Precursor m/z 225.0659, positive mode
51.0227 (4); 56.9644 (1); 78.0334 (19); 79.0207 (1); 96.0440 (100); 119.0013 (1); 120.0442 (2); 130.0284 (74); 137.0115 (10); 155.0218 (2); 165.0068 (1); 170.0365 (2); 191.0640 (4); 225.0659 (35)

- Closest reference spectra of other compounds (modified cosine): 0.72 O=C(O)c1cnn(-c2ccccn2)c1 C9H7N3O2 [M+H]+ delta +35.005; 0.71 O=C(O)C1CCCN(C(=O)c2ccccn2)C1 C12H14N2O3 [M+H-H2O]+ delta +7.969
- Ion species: [M+H-H2O]+
- Anyone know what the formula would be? C13H10N2O3
- Elucidated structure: O=C(O)c1ccccc1C(=O)Nc1ccccn1
- Which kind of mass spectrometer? Orbitrap ID-X
- Which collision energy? NCE 45
